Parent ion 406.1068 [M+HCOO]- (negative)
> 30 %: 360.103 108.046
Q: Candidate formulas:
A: C18H12FN7O (-0.4 ppm), C17H19N3O4S (-2.9 ppm), C12H14F3N7O3 (-6.7 ppm), C12H25ClFN3O2S2 (+7.0 ppm), C10H13F2N9O4 (+7.6 ppm); 96 CHNOPSFCl formulas within 10 ppm
Q: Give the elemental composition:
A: C17H19N3O4S
Q: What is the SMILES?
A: Cc1ncccc1OC1CCN(S(=O)(=O)c2cccc(C(N)=O)c2)C1
Q: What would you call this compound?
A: 3-({3-[(2-methylpyridin-3-yl)oxy]pyrrolidin-1-yl}sulfonyl)benzamide
Q: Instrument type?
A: Bruker timsTOF Pro 2
Q: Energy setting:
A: 20 eV
Q: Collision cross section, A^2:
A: 190.6
